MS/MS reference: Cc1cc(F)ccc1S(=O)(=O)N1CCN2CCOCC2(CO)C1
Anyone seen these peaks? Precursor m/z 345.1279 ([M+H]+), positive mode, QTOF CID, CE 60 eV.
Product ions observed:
70.066  7
82.066  9
83.030  5
83.062  6
94.066  6
96.081  6
97.076  12
98.060  35
100.076  15
109.046  57
109.076  8
111.093  7
112.076  31
113.108  8
123.093  6
124.076  7
126.092  8
139.087  6
141.103  100
153.103  7
